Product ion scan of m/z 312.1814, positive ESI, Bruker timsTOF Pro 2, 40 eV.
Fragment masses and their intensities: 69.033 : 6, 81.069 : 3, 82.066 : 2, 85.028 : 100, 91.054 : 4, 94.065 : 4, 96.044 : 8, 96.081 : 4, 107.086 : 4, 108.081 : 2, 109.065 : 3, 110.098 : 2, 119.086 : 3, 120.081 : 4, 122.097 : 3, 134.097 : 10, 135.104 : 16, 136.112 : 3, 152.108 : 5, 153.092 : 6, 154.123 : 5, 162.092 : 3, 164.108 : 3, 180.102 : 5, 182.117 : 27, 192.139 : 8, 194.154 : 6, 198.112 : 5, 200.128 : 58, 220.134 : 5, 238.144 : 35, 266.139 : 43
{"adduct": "[M+H]+", "candidate_formulas": "C17H29NS2 (-0.1 ppm), C16H25NO5 (+2.7 ppm), C14H27F2NO2S (+3.4 ppm), C9H22FN7O4 (+7.7 ppm), C13H29NO5S (-8.1 ppm); 18 CHNOPSFCl formulas within 10 ppm", "formula": "C16H25NO5", "precursor_ion": "C16H26NO5+", "fragments": "266.139 C14H20NO4+, 238.144 C13H20NO3+, 200.128 C10H18NO3+, 192.139 C12H18NO+, 182.117 C10H16NO2+, 135.104 C9H13N+, 134.097 C9H12N+, 85.028 C4H5O2+", "groups": "carboxylic acid; amide; piperidine", "smiles": "CCOC1CC1C(=O)N1CCC(C2OCCC2C(=O)O)CC1"}
